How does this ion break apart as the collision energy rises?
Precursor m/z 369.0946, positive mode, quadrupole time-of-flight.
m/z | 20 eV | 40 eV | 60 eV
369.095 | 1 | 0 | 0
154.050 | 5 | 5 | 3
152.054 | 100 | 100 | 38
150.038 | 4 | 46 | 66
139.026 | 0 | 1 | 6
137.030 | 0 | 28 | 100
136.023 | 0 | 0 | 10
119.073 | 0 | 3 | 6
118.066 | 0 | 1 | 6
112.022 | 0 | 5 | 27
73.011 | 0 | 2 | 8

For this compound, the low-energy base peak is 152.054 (C8H10NS+) and the high-energy base peak is 137.030 (C7H7NS+).
ADDUCT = [M+H]+
FRAGMENTS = 152.054 C8H10NS+, 150.038 C8H8NS+, 137.030 C7H7NS+, 136.023 C7H6NS+, 112.022 C5H6NS+
FORMULA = C16H20N2O4S2
SMILES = COc1cc(OC)cc(S(=O)(=O)NC(c2ncc(C)s2)C2CC2)c1
NAME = N-[cyclopropyl(5-methyl-1,3-thiazol-2-yl)methyl]-3,5-dimethoxybenzene-1-sulfonamide
